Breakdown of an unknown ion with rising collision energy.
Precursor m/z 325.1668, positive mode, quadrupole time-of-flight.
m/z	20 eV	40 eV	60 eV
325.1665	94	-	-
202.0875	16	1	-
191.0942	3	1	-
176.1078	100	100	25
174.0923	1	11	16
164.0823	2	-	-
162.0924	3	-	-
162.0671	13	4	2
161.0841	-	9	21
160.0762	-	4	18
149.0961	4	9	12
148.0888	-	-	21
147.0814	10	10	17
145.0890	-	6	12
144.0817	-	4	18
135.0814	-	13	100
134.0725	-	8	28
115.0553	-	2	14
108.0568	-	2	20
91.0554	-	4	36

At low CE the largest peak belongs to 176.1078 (C11H14NO+); by high CE, 135.0814 (C9H11O+) is largest.
Adduct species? [M+H]+. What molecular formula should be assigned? C18H20N4O2. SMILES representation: COc1ccc2c(c1)CN(Cc1cc(-c3cnn(C)c3)no1)CC2.
